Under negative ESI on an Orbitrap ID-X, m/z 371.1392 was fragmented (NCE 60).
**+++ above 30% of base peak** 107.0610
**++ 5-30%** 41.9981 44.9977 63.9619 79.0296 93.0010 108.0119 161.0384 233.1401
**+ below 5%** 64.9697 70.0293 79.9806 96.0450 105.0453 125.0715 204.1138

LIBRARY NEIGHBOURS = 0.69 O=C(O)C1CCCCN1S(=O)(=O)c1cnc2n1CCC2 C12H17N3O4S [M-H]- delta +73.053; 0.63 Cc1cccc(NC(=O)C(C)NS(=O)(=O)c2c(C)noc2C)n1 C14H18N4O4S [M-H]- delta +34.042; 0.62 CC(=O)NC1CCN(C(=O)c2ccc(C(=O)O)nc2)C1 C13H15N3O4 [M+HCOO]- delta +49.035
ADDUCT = [M+HCOO]-
FORMULA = C14H22N4O3S
PRECURSOR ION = C15H23N4O5S-
FRAGMENTS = 161.0384 C5H9N2O2S-, 125.0715 C6H9N2O-, 108.0119 C2H6NO2S-, 107.0610 C6H7N2-, 93.0010 C2H5O2S-, 79.0296 C4H3N2-, 63.9619 O2S-, 41.9981 CNO-
DIAGNOSTIC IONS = 41.9981 = cyanate
SMILES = CCc1ncncc1C(=O)NC1CCN(S(=O)(=O)CC)CC1
